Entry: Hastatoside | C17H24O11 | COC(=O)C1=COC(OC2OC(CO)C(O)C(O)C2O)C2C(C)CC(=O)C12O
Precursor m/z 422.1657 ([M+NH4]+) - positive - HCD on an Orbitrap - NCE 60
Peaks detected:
69.0335 10 C4H5O+
79.0542 10 C6H7+
81.0698 46 C6H9+
85.0284 18 C4H5O2+
91.0542 11 C7H7+
95.0491 100 C6H7O+
109.0648 39 C7H9O+
119.0492 11 C8H7O+
137.0598 14 C8H9O2+
141.0183 18 C6H5O4+
147.0442 18 C9H7O2+
155.0340 10 C7H7O4+
165.0549 57 C9H9O3+
179.0707 11 C10H11O3+
193.0499 62 C10H9O4+
207.0655 47 C11H11O4+
